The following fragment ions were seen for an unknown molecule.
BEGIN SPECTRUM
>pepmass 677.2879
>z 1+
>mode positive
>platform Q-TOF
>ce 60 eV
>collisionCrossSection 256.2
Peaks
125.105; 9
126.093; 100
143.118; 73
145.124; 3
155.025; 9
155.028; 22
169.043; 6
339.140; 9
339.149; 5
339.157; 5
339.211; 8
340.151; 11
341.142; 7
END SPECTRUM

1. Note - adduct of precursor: [2M+H]+
2. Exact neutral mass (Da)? 338.1397
3. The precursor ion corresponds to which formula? C34H47Cl2N4O6+
4. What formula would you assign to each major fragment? 169.043 C9H10ClO+, 143.118 C7H15N2O+, 126.093 C7H12NO+
5. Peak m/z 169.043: C9H10ClO+
6. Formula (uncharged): C17H23ClN2O3
7. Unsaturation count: 7
8. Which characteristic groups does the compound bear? amide; methoxy; benzene ring; piperidine; aryl chloride
9. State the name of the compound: 2-{1-[3-(3-chloro-4-methoxyphenyl)propanoyl]piperidin-4-yl}acetamide
10. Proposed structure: COc1ccc(CCC(=O)N2CCC(CC(N)=O)CC2)cc1Cl
